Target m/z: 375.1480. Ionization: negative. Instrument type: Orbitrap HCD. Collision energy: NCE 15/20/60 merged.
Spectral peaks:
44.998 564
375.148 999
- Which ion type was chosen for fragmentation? [M+Cl]-
- Candidate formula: C20H24N2O3
- Connectivity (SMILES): CC(C)Oc1ccccc1CNC(=O)NC1c2ccccc2CC1O
